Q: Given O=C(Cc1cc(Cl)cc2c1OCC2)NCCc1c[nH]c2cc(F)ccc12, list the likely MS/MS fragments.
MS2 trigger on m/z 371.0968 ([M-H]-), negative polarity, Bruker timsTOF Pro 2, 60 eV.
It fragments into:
  167.026,100
  193.006,33 = C10H6ClO2-
  131.050,21 = C9H7O-
  177.084,18 = C10H10FN2-
  147.049,16 = C9H6FN-
  157.029,9 = C10H5O2-
  101.040,8 = C8H5-
  129.034,5 = C9H5O-
  134.040,4 = C8H5FN-
CCS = 178.7
